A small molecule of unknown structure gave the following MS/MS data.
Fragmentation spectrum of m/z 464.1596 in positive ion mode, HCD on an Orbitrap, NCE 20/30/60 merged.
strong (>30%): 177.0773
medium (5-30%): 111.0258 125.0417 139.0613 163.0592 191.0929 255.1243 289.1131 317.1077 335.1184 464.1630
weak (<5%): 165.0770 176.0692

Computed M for [M+H]+: 464.1596 - 1.0073 = 463.1523
Accurate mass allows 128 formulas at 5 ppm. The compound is C20H25N5O6S (-0.5 ppm, 11 rings plus double bonds).
Interpretation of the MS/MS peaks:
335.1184 C15H19N4O3S+, loss of pyroglutamic acid (C5H7NO3)
317.1077 C15H17N4O2S+, loss of C5H9NO4
191.0929 C9H11N4O+, loss of C11H15NO5S
177.0773 C8H9N4O+, loss of C12H17NO5S
176.0692 C8H8N4O+, loss of C12H18NO5S
165.0770 C7H9N4O+, loss of C13H17NO5S
139.0613 C5H7N4O+, loss of C15H19NO5S
125.0417 C7H9S+, loss of C13H17N5O6
111.0258 C6H7S+, loss of C14H19N5O6
Fragment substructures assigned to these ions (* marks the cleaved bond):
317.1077 *C(=O)c1cc(C)c(CCC2CNc3[nH]c(N)nc(=O)c3C2)s1
191.0929 *CCC1CNc2[nH]c(N)nc(=O)c2C1
177.0773 *CC1CNc2[nH]c(N)nc(=O)c2C1
165.0770 *C1CNc2[nH]c(N)nc(=O)c2C1
What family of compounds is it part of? Carboxylic acids and derivatives / Amino acids, peptides, and analogues
Our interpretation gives Pelitrexol (C20H25N5O6S): Cc1cc(C(=O)NC(CCC(=O)O)C(=O)O)sc1CCC1CNc2[nH]c(N)nc(=O)c2C1
